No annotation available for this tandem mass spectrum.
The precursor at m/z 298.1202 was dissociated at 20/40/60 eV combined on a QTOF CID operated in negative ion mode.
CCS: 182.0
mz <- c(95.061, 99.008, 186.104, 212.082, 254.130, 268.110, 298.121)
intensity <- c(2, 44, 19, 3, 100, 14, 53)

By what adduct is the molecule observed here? [M-H]-. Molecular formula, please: C16H17N3O3. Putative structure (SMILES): Cc1cc(C)n(-c2cccc(N3CC(C(=O)O)CC3=O)c2)n1.
